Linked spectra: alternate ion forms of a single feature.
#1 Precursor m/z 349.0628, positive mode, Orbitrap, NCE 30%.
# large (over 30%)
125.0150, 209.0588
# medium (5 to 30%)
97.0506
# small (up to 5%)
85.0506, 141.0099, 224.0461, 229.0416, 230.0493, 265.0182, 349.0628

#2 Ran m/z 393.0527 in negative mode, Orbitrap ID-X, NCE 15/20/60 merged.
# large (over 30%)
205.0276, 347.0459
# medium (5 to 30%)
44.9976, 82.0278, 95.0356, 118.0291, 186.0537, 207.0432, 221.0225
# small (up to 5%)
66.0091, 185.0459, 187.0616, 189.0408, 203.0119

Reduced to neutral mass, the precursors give 348.0555 from 349.0628 as [M+H]+; 348.0545 from 393.0527 as [M+HCOO]-.
Question: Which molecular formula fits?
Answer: C16H14Cl2N4O
Question: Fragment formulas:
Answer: from the [M+HCOO]- precursor, 347.0459 C16H13Cl2N4O-; 221.0225 C9H6ClN4O-; 95.0356 C3H3N4-; 82.0278 C2H2N4-
Question: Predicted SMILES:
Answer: Clc1ccc(OCc2ccccc2Cl)c(CNc2ncn[nH]2)c1
